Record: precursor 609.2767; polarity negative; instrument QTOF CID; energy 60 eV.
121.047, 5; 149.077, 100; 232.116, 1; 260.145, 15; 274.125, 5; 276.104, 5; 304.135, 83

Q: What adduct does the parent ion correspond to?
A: [2M-H]-
Q: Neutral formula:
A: C17H20FNO3
Q: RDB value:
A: 8
Q: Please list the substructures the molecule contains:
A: carboxylic acid, amide, benzene ring, pyrrolidine, aryl fluoride
Q: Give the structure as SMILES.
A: C(=O)(O)C1(C)CCN(C(=O)C2(c3cccc(F)c3)CCC2)C1
